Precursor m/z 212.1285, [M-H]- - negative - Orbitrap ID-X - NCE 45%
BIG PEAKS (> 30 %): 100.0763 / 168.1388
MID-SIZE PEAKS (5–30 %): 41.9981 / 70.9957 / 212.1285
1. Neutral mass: 213.1365
2. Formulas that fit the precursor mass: C11H19NO3 (-3.4 ppm)
3. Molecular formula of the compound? C11H19NO3
4. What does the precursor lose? CO2 (carbon dioxide) to 168.1388
5. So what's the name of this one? 1-(2,2-dimethylpropanoyl)piperidine-4-carboxylic acid
6. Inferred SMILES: CC(C)(C)C(=O)N1CCC(C(=O)O)CC1
